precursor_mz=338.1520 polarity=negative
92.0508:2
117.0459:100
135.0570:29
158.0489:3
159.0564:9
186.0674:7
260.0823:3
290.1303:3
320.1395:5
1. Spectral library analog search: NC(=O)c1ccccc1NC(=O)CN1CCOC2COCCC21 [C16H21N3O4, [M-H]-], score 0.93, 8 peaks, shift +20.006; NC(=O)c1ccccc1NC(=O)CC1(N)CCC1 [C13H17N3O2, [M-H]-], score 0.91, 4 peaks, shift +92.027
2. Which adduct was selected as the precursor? [M-H]-
3. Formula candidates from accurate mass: C19H21N3O3 (+2.9 ppm), C14H21F4N3O2 (+6.7 ppm), C16H25N3O3S (-7.0 ppm), C16H22F5NO (-8.5 ppm); 44 CHNOPSFCl formulas within 10 ppm
4. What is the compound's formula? C19H21N3O3
5. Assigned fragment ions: 320.1395 C19H18N3O2-, 186.0674 C10H8N3O-, 159.0564 C9H7N2O-, 135.0570 C7H7N2O-, 117.0459 C7H5N2-
6. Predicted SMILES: NC(=O)c1ccccc1NC(=O)CN1CCOCC1c1ccccc1
7. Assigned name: 2-[2-(3-phenylmorpholin-4-yl)acetamido]benzamide
8. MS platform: Bruker timsTOF Pro 2
9. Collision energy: 40 eV
10. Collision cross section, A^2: 182.8
